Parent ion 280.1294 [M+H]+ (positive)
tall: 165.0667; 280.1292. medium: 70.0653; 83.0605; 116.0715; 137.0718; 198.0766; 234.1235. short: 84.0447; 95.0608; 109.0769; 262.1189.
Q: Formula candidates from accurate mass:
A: C13H17N3O4 (+0.8 ppm), C12H22ClNO4 (-5.8 ppm), C13H20ClF2NO (+7.1 ppm), C11H14FN7O (-8.1 ppm); 17 CHNOPSFCl formulas within 10 ppm
Q: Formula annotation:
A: C13H17N3O4
Q: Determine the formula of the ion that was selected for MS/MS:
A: C13H18N3O4+
Q: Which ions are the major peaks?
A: 234.1235 C12H16N3O2+; 165.0667 C8H9N2O2+; 137.0718 C7H9N2O+; 116.0715 C5H10NO2+; 109.0769 C6H9N2+; 84.0447 C4H6NO+; 83.0605 C4H7N2+; 70.0653 C4H8N+
Q: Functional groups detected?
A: carboxylic acid, amide, pyrrolidine
Q: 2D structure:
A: O=C(O)C1CCCN1C(=O)CCc1nc(C2CC2)no1
Q: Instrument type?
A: Bruker timsTOF Pro 2
Q: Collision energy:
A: 20 eV
Q: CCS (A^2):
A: 162.7
